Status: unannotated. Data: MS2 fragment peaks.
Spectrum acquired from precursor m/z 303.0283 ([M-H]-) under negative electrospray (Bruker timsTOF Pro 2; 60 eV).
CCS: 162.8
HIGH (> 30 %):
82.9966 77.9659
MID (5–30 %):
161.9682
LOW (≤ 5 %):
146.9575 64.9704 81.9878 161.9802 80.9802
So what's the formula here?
C11H13FN2O3S2
Structure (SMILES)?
O=C(CNS(=O)(=O)c1cccs1)N1CCC=C(F)C1
